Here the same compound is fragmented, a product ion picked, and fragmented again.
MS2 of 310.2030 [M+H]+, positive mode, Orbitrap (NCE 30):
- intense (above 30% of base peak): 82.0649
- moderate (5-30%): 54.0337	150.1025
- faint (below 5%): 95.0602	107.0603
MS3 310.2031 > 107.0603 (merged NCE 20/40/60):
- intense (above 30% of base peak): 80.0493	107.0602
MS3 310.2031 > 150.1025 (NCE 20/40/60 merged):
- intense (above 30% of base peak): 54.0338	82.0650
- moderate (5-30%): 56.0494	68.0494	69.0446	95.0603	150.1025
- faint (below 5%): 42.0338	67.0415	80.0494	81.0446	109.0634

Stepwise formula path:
C18H24N5+ -(C12H17N3)-> C6H7N2+
C18H24N5+ -(C10H12N2)-> C8H12N3+
Suggest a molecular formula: C18H23N5
SMILES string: n1(C2CN(CCn3cccn3)C2)c(C(C)C)nc2ccccc21
